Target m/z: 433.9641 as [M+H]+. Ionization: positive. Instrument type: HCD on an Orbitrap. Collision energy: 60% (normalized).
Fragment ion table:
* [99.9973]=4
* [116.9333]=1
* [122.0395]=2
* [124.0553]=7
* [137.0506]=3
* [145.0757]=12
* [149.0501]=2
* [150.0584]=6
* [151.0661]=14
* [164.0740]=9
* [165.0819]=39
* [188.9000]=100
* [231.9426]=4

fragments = 188.9000 C5H2BrOS+, 165.0819 C9H10FN2+, 151.0661 C8H8FN2+, 145.0757 C9H9N2+, 124.0553 C7H7FN+
formula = C14H13BrFN3O3S2
groups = amide; aniline nitrogen; sulfonamide; benzene ring; thiophene; aryl fluoride; aryl bromide
smiles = CN1c2ccc(F)cc2N(CCNC(=O)c2cc(Br)cs2)S1(=O)=O
